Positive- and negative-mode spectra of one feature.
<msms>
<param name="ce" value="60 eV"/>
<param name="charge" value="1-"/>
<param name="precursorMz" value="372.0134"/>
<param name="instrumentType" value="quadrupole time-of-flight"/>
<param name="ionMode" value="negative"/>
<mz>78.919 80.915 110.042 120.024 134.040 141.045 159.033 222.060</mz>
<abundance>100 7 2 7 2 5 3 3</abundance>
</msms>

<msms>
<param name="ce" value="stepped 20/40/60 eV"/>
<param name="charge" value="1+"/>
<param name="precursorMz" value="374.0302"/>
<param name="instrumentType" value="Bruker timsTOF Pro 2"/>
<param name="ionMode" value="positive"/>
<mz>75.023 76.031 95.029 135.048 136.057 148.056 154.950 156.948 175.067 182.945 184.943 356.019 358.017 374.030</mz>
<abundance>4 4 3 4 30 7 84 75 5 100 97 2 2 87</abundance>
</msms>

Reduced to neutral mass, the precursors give 373.0207 from 372.0134 as [M-H]-, 373.0229 from 374.0302 as [M+H]+.
{"formula": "C17H13BrFN3O", "fragments": "from the [M-H]- precursor, 141.045 C9H5N2-, 78.919 Br-", "smiles": "Cc1c(NC(=O)c2cccc(Br)c2)cnn1-c1ccccc1F"}
